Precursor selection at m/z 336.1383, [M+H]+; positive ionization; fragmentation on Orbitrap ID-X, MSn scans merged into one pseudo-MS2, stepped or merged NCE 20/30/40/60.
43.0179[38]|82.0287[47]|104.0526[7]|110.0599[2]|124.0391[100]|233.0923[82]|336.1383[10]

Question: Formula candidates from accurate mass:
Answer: C9H21N9OS2 (-0.1 ppm), C13H22FN3O4S (-1.4 ppm), C16H21N3O3S (+2.0 ppm), C11H16F3N7O2 (-2.2 ppm), C19H17F4N (+3.9 ppm); 28 CHNOPSFCl formulas within 5 ppm
Question: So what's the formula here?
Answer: C16H21N3O3S
Question: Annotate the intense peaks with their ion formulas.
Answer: 233.0923 C12H13N2O3+, 124.0391 C6H6NO2+, 104.0526 C4H10NS+, 82.0287 C4H4NO+, 43.0179 C2H3O+
Question: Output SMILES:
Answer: Cc1noc(C)c1C(=O)NCC(c1ccoc1)N1CCSCC1
